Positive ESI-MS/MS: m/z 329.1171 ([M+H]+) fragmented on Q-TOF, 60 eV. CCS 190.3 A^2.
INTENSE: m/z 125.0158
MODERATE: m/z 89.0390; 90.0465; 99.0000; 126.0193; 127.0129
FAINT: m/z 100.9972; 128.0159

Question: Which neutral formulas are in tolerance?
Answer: C17H17ClN4O (+2.2 ppm), C15H16N6OS (-2.5 ppm), C11H19ClF2N4O3 (-4.7 ppm); 67 CHNOPSFCl formulas within 10 ppm
Question: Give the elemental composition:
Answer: C17H17ClN4O
Question: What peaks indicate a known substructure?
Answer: 125.0158 = chlorobenzyl
Question: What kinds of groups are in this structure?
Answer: amide; nitrile; benzene ring; pyrazole; aryl chloride
Question: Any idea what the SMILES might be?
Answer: CC1CC(C#N)(C(=O)Nc2cnn(Cc3ccc(Cl)cc3)c2)C1
